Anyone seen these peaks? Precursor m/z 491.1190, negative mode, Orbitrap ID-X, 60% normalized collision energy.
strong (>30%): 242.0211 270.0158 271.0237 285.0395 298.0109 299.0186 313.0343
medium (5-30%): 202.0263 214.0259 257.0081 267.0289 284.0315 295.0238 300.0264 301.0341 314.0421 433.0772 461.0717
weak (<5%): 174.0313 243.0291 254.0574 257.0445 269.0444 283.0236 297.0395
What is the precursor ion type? [M-H]-. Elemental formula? C23H24O12. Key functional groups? ketone, phenol, alcohol, methoxy, glycoside, benzene ring. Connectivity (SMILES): C1(O)C(Oc2cc3c(c(O)c2OC)C(=O)c2c(cc(C)c(O)c2OC)C3=O)OC(CO)C(O)C1O. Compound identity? 3-(beta-D-Glucopyranosyloxy)-1,7-dihydroxy-2,8-dimethoxy-6-methyl-9,10-anthracenedione. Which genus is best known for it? Senna.
